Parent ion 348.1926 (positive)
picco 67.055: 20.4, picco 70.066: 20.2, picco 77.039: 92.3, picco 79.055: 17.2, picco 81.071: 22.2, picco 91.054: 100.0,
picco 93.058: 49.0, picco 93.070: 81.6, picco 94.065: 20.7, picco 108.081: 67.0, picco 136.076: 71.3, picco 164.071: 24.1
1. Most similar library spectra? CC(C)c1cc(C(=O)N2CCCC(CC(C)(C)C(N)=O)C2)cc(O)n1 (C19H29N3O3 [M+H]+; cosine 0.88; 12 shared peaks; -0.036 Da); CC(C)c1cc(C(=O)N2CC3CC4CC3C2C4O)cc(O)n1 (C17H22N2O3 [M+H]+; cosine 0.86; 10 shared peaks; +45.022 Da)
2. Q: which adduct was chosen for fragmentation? [M+H]+
3. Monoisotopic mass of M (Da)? 347.1845
4. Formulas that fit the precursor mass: C9H27FN7O4P (+2.0 ppm), C18H25N3O4 (+2.4 ppm), C16H30NO5P (-2.4 ppm), C18H28ClF2NO (+7.4 ppm), C14H27FN5O2P (-9.6 ppm); 34 CHNOPSFCl formulas within 10 ppm
5. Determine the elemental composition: C18H25N3O4
6. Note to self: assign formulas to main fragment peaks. 164.071 C9H10NO2+; 136.076 C8H10NO+; 108.081 C7H10N+; 93.070 C7H9+; 93.058 C6H7N+; 91.054 C7H7+; 81.071 C6H9+; 77.039 C6H5+
7. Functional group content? amide, pyridine, pyrrolidine
8. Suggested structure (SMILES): CNC(=O)C12CCOCC1CN(C(=O)c1cc(O)nc(C(C)C)c1)C2
9. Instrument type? Bruker timsTOF Pro 2
10. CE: 60 eV
11. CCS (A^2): 189.1
